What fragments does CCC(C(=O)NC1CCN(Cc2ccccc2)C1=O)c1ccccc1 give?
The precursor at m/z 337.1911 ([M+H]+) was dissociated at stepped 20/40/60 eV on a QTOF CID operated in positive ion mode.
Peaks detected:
strong (>30%): 91.0550 [C7H7+] 191.1189 [C11H15N2O+]
medium (5-30%): 119.0860 [C9H11+] 120.0818 [C8H10N+] 319.1813 [C21H23N2O+] 337.1916 [C21H25N2O2+]
weak (<5%): 174.0918 [C11H12NO+] 175.0992 [C11H13NO+]
Collision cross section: 185.7
